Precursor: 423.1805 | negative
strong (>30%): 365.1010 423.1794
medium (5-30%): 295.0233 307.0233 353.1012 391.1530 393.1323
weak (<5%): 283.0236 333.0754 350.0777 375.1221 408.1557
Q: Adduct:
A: [M-H]-
Q: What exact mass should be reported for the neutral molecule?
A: 424.1886
Q: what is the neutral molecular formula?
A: C25H28O6
Q: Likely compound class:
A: Benzopyrans / 1-benzopyrans
Q: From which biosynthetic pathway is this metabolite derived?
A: Shikimates and Phenylpropanoids > Xanthones
Q: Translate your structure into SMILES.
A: COc1cc2oc3cc(O)c(OC)c(CC=C(C)C)c3c(=O)c2c(O)c1CC=C(C)C
Q: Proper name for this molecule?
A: beta-Mangostin
Q: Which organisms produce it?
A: Garcinia mangostana, Cratoxylum cochinchinense, Garcinia fusca, Garcinia dulcis and 4 more
Q: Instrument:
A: Orbitrap ID-X
Q: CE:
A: NCE 20/45/60 merged
